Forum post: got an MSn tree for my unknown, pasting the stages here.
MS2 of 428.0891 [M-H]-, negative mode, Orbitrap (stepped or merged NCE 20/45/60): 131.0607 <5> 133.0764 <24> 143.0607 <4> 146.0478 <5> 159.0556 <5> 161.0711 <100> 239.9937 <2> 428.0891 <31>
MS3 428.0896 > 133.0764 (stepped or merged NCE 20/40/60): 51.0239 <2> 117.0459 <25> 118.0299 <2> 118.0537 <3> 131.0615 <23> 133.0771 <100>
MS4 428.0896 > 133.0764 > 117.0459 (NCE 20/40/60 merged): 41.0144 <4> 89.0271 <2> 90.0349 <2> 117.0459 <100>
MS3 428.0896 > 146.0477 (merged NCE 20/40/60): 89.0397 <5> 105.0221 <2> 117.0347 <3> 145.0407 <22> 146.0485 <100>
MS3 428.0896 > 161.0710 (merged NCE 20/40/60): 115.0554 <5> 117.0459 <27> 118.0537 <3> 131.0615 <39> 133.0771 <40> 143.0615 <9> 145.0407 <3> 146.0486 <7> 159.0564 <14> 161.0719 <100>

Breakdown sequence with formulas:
C18H17F3N3O4S- -(C10H8F3NO4S)-> C8H9N2- -(CH4)-> C7H5N2-
C18H17F3N3O4S- -(C10H11F3NO3S)-> C8H6N2O-
C18H17F3N3O4S- -(C9H8F3NO3S)-> C9H9N2O-
- Empirical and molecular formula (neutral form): C18H18F3N3O4S
- Enter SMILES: Cc1nn(CCNS(=O)(=O)c2ccc(OC(F)(F)F)cc2)c(C)c1-c1ccco1
